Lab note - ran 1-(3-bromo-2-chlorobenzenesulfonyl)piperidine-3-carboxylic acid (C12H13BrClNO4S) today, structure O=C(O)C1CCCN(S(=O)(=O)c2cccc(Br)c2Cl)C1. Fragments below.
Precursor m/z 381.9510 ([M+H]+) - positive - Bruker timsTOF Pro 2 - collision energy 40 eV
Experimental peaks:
|m/z|Intensität|Zuordnung|
|---|---|---|
|83.073|38|C5H9N+|
|188.909|40|C6H3BrCl+|
|216.918|33||
|283.893|33|C10H4BrClNS+|
|335.944|100|C11H12BrClNO2S+|
Collision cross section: 164.3
